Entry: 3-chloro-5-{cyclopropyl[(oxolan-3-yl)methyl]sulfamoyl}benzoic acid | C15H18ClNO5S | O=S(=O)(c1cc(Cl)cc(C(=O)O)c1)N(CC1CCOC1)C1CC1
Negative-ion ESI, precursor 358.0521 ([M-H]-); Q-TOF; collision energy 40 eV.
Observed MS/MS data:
m/z | Intensität
:-: | :-:
204.070 | 1.00
173.954 | 0.20
125.988 | 0.16
109.992 | 0.07
64.972 | 0.29
63.964 | 0.46
